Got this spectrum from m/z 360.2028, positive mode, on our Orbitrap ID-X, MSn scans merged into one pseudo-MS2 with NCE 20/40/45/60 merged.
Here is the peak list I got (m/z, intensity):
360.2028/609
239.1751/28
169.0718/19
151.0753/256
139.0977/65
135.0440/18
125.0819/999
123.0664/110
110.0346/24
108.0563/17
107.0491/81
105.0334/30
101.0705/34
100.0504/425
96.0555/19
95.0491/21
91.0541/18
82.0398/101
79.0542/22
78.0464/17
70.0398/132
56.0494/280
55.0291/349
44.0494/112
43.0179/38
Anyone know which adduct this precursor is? [M+H]+. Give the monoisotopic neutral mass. 359.1957. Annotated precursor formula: C18H26N5O3+. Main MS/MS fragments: 151.0753 C9H11O2+, 125.0819 C5H9N4+, 123.0664 C5H7N4+, 82.0398 C3H4N3+, 70.0398 C2H4N3+, 56.0494 C3H6N+, 55.0291 C2H3N2+, 44.0494 C2H6N+. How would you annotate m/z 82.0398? C3H4N3+. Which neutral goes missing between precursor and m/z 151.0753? C9H15N5O. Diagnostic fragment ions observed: 107.0491 = hydroxybenzyl. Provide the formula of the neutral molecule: C18H25N5O3. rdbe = 9. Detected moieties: methoxy; urea; benzene ring. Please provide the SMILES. COc1ccc(CC(C)CNC(=O)N2CCn3cnnc3C2)cc1OC.
